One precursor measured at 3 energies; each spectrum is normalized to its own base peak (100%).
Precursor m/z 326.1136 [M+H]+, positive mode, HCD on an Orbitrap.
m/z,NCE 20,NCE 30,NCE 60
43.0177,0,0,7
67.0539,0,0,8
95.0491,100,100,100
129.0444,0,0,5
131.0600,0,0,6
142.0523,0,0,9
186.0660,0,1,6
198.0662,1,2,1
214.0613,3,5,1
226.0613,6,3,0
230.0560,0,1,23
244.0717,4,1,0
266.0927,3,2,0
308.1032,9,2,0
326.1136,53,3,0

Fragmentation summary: 230.0560 C11H8N3O3+, 95.0491 C6H7O+. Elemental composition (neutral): C17H15N3O4. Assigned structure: Cc1ccc(CC(=O)Nc2cccc(-n3ccc(C(=O)O)n3)c2)o1.
